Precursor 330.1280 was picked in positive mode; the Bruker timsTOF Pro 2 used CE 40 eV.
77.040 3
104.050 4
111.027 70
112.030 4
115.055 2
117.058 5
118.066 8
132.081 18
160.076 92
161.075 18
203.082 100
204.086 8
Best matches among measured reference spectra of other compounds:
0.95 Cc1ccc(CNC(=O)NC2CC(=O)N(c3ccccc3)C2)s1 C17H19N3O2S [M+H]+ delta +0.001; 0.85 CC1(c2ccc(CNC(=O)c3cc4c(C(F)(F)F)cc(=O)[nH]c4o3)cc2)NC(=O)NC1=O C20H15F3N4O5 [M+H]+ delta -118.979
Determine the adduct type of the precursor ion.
[M+H]+
What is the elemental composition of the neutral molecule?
C17H19N3O2S
Top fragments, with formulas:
203.082 C11H11N2O2+, 160.076 C10H10NO+, 132.081 C9H10N+, 118.066 C8H8N+, 117.058 C8H7N+, 111.027 C6H7S+, 104.050 C7H6N+, 77.040 C6H5+
Functional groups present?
lactam; urea; benzene ring; thiophene
Annotated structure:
Cc1ccsc1CNC(=O)NC1CC(=O)N(c2ccccc2)C1
